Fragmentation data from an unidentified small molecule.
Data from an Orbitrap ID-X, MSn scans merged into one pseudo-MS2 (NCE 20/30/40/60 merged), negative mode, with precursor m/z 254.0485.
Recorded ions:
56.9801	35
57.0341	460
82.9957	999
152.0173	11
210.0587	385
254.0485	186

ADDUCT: [M-H]-
FORMULA: C11H13NO4S
GROUPS: carboxylic acid; amide; morpholine; thiophene
SMILES: O=C(O)CC1COCCN1C(=O)c1cccs1
